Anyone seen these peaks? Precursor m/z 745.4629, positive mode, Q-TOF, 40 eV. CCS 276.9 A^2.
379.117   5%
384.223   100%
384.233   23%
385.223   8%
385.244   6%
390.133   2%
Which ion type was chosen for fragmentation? [2M+Na]+. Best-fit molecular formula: C20H31N3O3.
